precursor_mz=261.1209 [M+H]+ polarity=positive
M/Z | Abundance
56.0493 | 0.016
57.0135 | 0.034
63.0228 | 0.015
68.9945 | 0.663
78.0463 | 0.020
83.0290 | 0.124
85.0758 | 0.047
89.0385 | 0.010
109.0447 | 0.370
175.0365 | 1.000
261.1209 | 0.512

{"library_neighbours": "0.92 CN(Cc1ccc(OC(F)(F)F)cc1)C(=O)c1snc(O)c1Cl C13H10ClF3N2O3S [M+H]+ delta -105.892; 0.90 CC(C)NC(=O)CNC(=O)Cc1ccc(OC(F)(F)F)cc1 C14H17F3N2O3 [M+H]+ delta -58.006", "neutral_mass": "260.1136", "formula": "C12H15F3N2O", "precursor_ion": "C12H16F3N2O+", "fragments": "175.0365 C8H6F3O+; 85.0758 C4H9N2+; 68.9945 CF3+", "rdbe": "5", "smiles": "FC(F)(F)Oc1ccc(CN2CCNCC2)cc1", "instrument": "Orbitrap ID-X, MSn scans merged into one pseudo-MS2", "collision_energy": "merged NCE 15/20/30/40/60"}
